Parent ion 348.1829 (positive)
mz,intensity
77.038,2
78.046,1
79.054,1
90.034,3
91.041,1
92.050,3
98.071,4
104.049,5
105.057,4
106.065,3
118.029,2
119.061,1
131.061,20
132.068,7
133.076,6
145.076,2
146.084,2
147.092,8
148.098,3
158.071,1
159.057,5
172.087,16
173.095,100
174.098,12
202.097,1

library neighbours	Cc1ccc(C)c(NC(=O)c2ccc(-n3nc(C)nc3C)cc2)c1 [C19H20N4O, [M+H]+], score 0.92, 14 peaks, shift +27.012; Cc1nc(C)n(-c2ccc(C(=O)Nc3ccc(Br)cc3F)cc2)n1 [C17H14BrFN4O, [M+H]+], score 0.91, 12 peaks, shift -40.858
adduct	[M+H]+
formula	C20H21N5O
diagnostic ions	77.038 = phenyl
smiles	Cc1nc(C)n(-c2ccc(C(=O)N3CCN(C)c4ccccc43)cc2)n1
name	1-[4-(3,5-dimethyl-1H-1,2,4-triazol-1-yl)benzoyl]-4-methyl-1,2,3,4-tetrahydroquinoxaline
instrument	Bruker timsTOF Pro 2
collision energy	60 eV
ccs	192.4
